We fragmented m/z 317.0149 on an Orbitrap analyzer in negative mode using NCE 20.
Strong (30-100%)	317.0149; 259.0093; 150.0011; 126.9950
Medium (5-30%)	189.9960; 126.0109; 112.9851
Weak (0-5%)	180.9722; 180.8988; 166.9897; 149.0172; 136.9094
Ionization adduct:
[M-H]-
Calc. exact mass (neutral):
318.0230
Parent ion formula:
C15H10ClN2O2S-
Assign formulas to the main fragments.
189.9960 C9H4NO2S-; 149.0172 C7H5N2S-; 126.9950 C6H4ClO-
Fragment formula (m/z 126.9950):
C6H4ClO-
Q: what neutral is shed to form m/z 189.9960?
C6H6ClN
Give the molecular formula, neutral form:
C15H11ClN2O2S
Unsaturation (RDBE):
11
Substructures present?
amide, benzene ring, thiazole, aryl chloride
Structure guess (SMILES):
O=C(COc1ccc(Cl)cc1)Nc1ccc2ncsc2c1
